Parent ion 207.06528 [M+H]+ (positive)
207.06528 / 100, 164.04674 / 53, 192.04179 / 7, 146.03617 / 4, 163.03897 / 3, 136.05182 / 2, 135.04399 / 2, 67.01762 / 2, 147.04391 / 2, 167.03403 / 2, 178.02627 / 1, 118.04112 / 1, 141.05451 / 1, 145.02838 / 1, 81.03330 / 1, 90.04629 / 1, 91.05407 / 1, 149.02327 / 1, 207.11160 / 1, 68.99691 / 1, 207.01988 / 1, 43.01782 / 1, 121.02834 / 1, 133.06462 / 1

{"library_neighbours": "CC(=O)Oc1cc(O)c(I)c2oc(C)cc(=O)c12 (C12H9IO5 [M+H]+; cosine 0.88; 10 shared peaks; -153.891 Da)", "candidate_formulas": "C11H10O4 (+0.5 ppm), C9H12F2OS (+1.5 ppm), C6H11ClN4O2 (+4.6 ppm)", "formula": "C11H10O4", "precursor_ion": "C11H11O4+", "fragments": "192.04179 C10H8O4+, 164.04674 C9H8O3+, 163.03897 C9H7O3+, 146.03617 C9H6O2+", "neutral_losses": "CH3 (a methyl radical) to 192.04179", "np_class": "Polyketides; Chromanes; Chromones", "smiles": "COc1cc(O)c2c(=O)cc(C)oc2c1", "name": "Eugenin", "instrument": "Orbitrap ID-X", "collision_energy": "stepped or merged NCE 20/60"}
